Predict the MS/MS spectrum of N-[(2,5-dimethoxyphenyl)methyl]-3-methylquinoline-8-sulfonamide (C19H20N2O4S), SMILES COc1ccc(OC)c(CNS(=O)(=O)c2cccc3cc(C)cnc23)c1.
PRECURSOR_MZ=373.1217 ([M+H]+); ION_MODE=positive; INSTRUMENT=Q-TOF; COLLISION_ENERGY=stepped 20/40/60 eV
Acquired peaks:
strong (>30%): 151.0764 121.0656
medium (5-30%): 91.0553 123.0814 373.1232 77.0399
weak (<5%): 78.0470 106.0420
